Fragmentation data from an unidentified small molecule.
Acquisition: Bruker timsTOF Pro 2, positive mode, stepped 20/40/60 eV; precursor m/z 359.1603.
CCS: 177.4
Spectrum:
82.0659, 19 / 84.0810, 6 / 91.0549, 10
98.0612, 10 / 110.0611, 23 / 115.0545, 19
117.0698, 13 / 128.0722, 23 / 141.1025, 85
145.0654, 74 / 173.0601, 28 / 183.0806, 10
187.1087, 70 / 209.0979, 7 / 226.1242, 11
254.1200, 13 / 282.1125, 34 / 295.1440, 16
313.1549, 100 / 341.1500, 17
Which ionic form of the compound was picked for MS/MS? [M+H]+. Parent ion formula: C19H23N2O5+. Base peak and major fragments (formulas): 313.1549 C18H21N2O3+; 282.1125 C17H16NO3+; 187.1087 C8H15N2O3+; 173.0601 C11H9O2+; 145.0654 C10H9O+; 141.1025 C7H13N2O+; 128.0722 C6H10NO2+; 110.0611 C6H8NO+. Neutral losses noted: CH2O2 (formic acid (or H2O + CO)) to 313.1549. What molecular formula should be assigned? C19H22N2O5. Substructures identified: carboxylic acid, amide, benzene ring, piperidine, furan. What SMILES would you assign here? CNC(=O)C1CCC(C(=O)O)N(C(=O)Cc2coc3ccc(C)cc23)C1.
